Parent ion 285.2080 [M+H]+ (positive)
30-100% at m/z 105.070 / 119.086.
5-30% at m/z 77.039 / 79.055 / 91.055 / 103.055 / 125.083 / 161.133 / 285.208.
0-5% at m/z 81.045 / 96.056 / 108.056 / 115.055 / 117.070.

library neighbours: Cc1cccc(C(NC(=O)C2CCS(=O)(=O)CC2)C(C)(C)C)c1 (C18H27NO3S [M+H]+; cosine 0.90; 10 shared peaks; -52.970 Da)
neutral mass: 284.2001
candidate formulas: C14H25FN4O (-1.8 ppm), C17H24N4 (+2.2 ppm), C7H22F2N10 (+3.6 ppm), C16H28O4 (+6.9 ppm), C14H28N4S (-9.7 ppm); 7 CHNOPSFCl formulas within 10 ppm
formula: C17H24N4
precursor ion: C17H25N4+
fragments: 161.133 C12H17+, 119.086 C9H11+, 105.070 C8H9+
groups: secondary amine, benzene ring, pyrimidine
smiles: Cc1ccccc1C(NCc1nccc(N)n1)C(C)(C)C
instrument: Bruker timsTOF Pro 2
collision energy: 20/40/60 eV combined
ccs: 171.3
